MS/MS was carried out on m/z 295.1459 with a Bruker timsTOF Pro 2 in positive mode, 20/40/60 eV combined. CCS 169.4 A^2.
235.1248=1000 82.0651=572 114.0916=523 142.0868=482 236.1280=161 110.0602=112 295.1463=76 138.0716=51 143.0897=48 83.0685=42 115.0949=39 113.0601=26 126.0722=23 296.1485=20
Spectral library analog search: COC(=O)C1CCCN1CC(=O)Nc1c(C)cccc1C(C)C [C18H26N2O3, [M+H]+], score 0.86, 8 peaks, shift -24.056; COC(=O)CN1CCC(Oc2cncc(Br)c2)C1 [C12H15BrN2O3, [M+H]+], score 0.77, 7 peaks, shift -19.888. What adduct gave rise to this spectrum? [M+H]+. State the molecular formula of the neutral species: C15H19FN2O3. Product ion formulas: 235.1248 C13H16FN2O+, 142.0868 C7H12NO2+, 138.0716 C8H9FN+, 114.0916 C6H12NO+, 110.0602 C6H8NO+, 82.0651 C5H8N+. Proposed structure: COC(=O)C1(NCC(=O)Nc2ccc(C)c(F)c2)CCC1.
